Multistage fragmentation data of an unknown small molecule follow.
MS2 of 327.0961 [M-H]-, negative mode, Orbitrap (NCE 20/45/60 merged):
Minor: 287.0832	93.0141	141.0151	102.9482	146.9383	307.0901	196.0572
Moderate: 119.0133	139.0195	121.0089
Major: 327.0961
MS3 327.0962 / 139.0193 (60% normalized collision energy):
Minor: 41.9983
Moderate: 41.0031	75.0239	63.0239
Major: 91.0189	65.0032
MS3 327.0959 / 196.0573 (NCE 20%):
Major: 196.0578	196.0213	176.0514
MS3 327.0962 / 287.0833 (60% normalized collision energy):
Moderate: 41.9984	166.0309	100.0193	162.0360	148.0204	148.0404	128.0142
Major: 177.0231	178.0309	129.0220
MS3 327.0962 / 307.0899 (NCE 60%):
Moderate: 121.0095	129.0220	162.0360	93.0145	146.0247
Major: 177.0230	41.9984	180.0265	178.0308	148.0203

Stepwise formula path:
C15H14F3N2O3-, minus F2H2 gives C15H12FN2O3-
C15H14F3N2O3-, minus FH gives C15H13F2N2O3-
Q: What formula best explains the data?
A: C15H15F3N2O3
Q: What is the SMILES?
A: O=C(c1cc(O)ccc1C(F)(F)F)N1CCN(C2CC2)C(=O)C1
